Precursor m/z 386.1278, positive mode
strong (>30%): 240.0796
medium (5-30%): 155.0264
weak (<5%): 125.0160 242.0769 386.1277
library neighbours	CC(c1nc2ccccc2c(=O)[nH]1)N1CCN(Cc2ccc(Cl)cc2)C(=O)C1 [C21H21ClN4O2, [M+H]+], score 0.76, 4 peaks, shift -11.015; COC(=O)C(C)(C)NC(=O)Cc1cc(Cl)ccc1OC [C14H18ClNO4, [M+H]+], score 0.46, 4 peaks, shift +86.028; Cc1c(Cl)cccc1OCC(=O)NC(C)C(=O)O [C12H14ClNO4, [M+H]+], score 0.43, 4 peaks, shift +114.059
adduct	[M+H]+
candidate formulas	C20H20ClN3O3 (+3.1 ppm), C15H21Cl2N7O (+5.3 ppm), C10H21Cl2F4N7 (+8.7 ppm), C13H25ClN3O6P (+9.3 ppm); 124 CHNOPSFCl formulas within 10 ppm
formula	C20H20ClN3O3
fragments	240.0796 C12H15ClNO2+; 155.0264 C8H8ClO+
smiles	COc1cccc(Cl)c1CN1CCOCC1c1nc(-c2ccccc2)no1
instrument	Bruker timsTOF Pro 2
collision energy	20 eV
ccs	186.1
